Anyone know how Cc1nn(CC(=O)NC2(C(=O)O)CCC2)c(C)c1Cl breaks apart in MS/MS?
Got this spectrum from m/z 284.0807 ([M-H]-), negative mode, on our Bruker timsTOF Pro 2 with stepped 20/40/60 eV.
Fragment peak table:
# intense [>30%]
114.0566 [C5H8NO2-] / 284.0805 [C12H15ClN3O3-]
# moderate [5-30%]
86.0240 [C3H4NO2-] / 96.0448 [C5H6NO-] / 129.0228 [C5H6ClN2-] / 143.0384 [C6H8ClN2-] / 212.0590 [C9H11ClN3O-] / 240.0899 [C11H15ClN3O-]
# faint [<5%]
169.0175 [C7H6ClN2O-] / 256.0500 [C10H11ClN3O3-]
CCS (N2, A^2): 170.3
